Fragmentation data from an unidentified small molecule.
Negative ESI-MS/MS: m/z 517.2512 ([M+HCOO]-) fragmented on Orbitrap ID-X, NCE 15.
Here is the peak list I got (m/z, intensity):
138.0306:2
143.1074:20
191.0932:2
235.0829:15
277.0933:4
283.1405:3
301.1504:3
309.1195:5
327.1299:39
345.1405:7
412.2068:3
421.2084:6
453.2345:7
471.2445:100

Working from [M+HCOO]-: M = 517.2512 - 44.9982 = 472.2530 Da.
Searched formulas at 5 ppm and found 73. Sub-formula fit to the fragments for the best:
C21H36N4O8 -0.7 ppm, 100%
C15H37N8O7P +1.5 ppm, 99%
C22H37FN4O4S +2.2 ppm, 99%
Best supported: C21H36N4O8, mass error -0.7 ppm, RDBE 6.
Fragment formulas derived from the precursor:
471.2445 C21H35N4O8-, loss of formic acid from the adduct (CH2O2)
453.2345 C21H33N4O7-, loss of CH4O3
345.1405 C13H21N4O7-, loss of C9H16O3
143.1074 C8H15O2-, loss of C14H22N4O8; fatty acyl carboxylate 8:0
Pieces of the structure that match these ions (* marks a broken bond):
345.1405 *OCC(O)C(OC)C1OC(C(=O)O)=CC(N=C(N)N)C1NC(C)=O
143.1074 *OC(=O)CCCCCCC
Ontology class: Fatty acid esters
Solution: Laninamivir octanoate (C21H36N4O8), SMILES CCCCCCCC(=O)OCC(O)C(OC)C1OC(C(=O)O)=CC(N=C(N)N)C1NC(C)=O.
